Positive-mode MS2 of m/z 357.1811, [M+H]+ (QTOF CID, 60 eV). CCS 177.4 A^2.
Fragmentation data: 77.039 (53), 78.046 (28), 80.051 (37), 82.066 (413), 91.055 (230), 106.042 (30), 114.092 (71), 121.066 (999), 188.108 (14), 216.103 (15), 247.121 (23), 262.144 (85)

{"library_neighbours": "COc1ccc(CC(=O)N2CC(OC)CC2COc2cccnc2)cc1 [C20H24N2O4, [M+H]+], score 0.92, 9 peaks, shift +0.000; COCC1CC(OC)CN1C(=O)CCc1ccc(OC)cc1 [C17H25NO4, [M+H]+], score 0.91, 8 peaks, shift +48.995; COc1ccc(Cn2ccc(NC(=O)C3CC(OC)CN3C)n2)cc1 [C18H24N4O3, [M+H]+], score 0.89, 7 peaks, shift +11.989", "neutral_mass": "356.1736", "formula": "C20H24N2O4", "fragments": "262.144 C15H20NO3+, 121.066 C8H9O+, 114.092 C6H12NO+, 106.042 C7H6O+, 91.055 C7H7+, 82.066 C5H8N+, 80.051 C5H6N+, 77.039 C6H5+", "diagnostic_ions": "91.055 = benzyl/tropylium; 77.039 = phenyl", "smiles": "COc1cccc(CC(=O)N2CC(OC)CC2COc2cccnc2)c1"}
